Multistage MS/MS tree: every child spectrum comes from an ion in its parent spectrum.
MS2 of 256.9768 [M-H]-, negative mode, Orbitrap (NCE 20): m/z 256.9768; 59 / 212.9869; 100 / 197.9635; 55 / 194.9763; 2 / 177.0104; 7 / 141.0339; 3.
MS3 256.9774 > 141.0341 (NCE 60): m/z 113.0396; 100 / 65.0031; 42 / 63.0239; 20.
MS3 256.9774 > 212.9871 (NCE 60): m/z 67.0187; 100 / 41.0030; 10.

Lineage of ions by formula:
C11H7Cl2O3- -(CH2Cl2O2)-> C10H5O-
C11H7Cl2O3- -(CO2)-> C10H7Cl2O-
What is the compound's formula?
C11H8Cl2O3
Enter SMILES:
C(=O)(O)C1CC1C(=O)c1ccc(Cl)c(Cl)c1
